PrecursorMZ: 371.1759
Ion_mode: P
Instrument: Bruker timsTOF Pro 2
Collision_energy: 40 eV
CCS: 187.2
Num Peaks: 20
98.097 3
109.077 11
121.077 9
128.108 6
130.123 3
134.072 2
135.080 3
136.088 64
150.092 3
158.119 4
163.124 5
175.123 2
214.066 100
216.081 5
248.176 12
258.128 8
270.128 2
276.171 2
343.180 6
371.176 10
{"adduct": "[M+H]+", "formula": "C16H26N4O4S", "groups": "amide; sulfonamide; pyrazole", "smiles": "Cn1ncc2c1CCN(S(C)(=O)=O)C2C(=O)N1CCCOC(C)(C)C1"}
